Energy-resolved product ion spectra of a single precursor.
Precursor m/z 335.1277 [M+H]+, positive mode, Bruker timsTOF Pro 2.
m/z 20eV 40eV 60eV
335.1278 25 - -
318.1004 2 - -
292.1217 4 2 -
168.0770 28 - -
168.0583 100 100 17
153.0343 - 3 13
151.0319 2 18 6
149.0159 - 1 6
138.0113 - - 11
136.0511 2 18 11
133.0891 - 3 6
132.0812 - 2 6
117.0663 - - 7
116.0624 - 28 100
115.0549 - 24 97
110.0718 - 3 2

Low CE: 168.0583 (C9H11ClN+) most intense. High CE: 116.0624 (C9H8+) most intense.
1. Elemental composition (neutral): C16H19ClN4O2
2. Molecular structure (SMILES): COCCn1ccc(NC(=O)NC2(c3cccc(Cl)c3)CC2)n1
